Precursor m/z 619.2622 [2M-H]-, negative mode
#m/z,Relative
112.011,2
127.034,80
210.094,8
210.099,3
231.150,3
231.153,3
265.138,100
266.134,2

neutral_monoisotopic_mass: 310.1351
Write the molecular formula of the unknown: C15H22N2O3S
Give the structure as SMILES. Cc1sc(CNC(=O)CC2CCCC(C)C2)nc1C(=O)O
MS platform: Bruker timsTOF Pro 2
Which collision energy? 60 eV
Collision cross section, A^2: 242.0
